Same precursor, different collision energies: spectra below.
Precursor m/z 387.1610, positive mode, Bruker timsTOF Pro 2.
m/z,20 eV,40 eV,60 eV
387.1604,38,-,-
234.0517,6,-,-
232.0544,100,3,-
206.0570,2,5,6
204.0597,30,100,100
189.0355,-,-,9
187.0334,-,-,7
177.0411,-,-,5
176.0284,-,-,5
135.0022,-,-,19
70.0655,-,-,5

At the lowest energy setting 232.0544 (C11H10N3OS+) is the base peak; at the highest, 204.0597 (C10H10N3S+) is.
Adduct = [M+H]+
Formula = C18H22N6O2S
Smiles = CC(C)c1noc(CCNC(=O)C2CCCN2c2ncnc3sccc23)n1
